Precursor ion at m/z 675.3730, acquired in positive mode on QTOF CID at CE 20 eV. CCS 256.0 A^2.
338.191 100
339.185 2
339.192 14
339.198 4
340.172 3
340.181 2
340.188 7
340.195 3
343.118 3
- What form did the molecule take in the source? [2M+H]+
- Monoisotopic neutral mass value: 337.1824
- Top-ranked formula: C17H27N3O2S
- Which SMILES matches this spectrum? CCC1CN(C(=O)c2csc(C(C)C)n2)CC1N1CCOCC1
